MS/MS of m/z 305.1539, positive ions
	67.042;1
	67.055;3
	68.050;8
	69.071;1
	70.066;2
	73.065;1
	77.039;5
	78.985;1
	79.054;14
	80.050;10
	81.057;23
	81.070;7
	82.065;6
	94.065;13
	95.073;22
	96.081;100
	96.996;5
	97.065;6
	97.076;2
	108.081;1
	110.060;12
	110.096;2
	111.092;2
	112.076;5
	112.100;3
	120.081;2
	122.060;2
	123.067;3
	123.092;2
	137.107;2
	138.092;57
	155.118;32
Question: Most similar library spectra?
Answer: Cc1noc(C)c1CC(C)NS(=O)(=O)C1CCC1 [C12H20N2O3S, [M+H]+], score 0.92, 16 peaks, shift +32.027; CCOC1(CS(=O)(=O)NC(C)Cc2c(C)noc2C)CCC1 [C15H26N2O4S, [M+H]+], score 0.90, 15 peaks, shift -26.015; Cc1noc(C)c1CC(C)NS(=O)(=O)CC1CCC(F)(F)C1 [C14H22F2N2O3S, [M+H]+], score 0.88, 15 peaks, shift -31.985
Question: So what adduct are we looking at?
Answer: [M+H]+
Question: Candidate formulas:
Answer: C13H22ClFN4O (0.0 ppm), C13H24N2O4S (+3.1 ppm), C11H21FN6OS (-5.0 ppm), C14H17FN6O (+6.0 ppm); 28 CHNOPSFCl formulas within 10 ppm
Question: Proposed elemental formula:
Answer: C13H24N2O4S
Question: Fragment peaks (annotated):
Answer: 155.118 C8H15N2O+; 138.092 C8H12NO+; 96.081 C6H10N+
Question: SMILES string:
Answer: CCC(CS(=O)(=O)NC(C)Cc1c(C)noc1C)OC
Question: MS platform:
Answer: Bruker timsTOF Pro 2
Question: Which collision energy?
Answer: 40 eV
Question: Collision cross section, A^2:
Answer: 166.1
